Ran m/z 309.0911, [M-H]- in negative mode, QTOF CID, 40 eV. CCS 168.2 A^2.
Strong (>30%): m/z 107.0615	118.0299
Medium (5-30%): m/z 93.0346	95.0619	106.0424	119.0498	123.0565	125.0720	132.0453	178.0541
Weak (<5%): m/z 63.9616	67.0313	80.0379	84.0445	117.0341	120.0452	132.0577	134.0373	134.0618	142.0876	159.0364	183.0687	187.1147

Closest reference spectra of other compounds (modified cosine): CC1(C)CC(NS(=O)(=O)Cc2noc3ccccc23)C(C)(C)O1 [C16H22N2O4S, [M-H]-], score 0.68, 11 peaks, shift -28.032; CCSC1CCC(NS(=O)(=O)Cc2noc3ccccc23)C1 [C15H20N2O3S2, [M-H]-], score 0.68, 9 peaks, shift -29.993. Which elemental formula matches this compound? C14H18N2O4S. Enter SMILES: O=S(=O)(Cc1noc2ccccc12)NC1CCCOCC1. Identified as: 1-(1,2-benzoxazol-3-yl)-N-(oxepan-4-yl)methanesulfonamide.
